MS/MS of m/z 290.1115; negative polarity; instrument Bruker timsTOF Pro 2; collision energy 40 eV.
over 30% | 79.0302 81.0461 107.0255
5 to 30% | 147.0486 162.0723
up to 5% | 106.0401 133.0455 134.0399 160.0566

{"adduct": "[M-H]-", "precursor_ion": "C15H14F2N3O-", "formula": "C15H15F2N3O", "smiles": "O=C(Cc1ccn[nH]1)NCC1(c2ccc(F)cc2F)CC1"}
